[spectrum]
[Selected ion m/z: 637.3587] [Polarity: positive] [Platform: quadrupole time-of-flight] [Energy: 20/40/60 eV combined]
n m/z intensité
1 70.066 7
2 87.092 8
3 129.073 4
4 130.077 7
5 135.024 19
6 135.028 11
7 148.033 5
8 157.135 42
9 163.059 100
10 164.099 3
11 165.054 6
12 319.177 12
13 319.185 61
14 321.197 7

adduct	[2M+H]+
formula	C18H26N2OS
fragments	319.185 C18H27N2OS+, 163.059 C10H11S+, 157.135 C8H17N2O+
diagnostic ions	70.066 = pyrrolinium (proline/pyrrolidine immonium)
rdbe	7
smiles	CC(C)C(=O)N1CCC(NC2CCCSc3ccccc32)C1
